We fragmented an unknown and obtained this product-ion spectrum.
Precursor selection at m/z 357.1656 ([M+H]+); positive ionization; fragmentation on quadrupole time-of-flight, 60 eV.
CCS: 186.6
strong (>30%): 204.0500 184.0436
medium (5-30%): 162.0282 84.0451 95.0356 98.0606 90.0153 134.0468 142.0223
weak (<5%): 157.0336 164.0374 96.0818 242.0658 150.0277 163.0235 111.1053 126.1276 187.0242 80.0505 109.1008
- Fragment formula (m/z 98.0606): C5H8NO+
- Which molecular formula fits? C15H19F3N6O
- How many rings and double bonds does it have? 8
- Compound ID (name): (5R,6S)-6-tert-butyl-5-{[5-(trifluoromethyl)-[1,2,4]triazolo[1,5-a]pyrimidin-7-yl]amino}piperidin-2-one
- Canonical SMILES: CC(C)(C)C1NC(=O)CCC1Nc1cc(C(F)(F)F)nc2ncnn12
